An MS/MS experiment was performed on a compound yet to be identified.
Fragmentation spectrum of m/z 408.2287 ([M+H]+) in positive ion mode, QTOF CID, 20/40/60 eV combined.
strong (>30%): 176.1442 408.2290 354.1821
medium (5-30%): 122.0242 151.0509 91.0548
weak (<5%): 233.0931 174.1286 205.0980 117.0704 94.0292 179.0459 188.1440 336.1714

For [M+H]+ the neutral molecule weighs 408.2287 - 1.0073 = 407.2214.
My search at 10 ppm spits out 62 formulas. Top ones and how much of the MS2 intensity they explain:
C24H29N3O3 +1.3 ppm, 99%
C14H27F2N9O3 +2.3 ppm, 95%
C18H30N7O2P +3.8 ppm, 97%
C17H26FN9O2 +5.1 ppm, 97%
Top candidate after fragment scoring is C24H29N3O3 at +1.3 ppm with RDBE 12.
Identify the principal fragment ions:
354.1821 C20H24N3O3+, loss of C4H6
233.0931 C12H13N2O3+, loss of C12H17N
176.1442 C12H18N+, loss of C12H12N2O3
174.1286 C12H16N+, loss of C12H14N2O3
151.0509 C7H7N2O2+, loss of C17H23NO
122.0242 C6H4NO2+, loss of C18H26N2O
91.0548 C7H7+, loss of C17H23N3O3; benzyl/tropylium
Proposed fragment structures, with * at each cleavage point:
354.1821 *Oc1cc(C(=O)NCC(=O)N2CCC(Cc3ccccc3)CC2)ccn1
233.0931 *C(=O)CNC(=O)c1ccnc(OC2CCC2)c1
176.1442 *N1CCC(Cc2ccccc2)CC1
174.1286 *N1CCC(Cc2ccccc2)CC1
So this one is N-[2-(4-benzylpiperidin-1-yl)-2-oxoethyl]-2-cyclobutoxypyridine-4-carboxamide, C24H29N3O3, with SMILES O=C(NCC(=O)N1CCC(Cc2ccccc2)CC1)c1ccnc(OC2CCC2)c1.
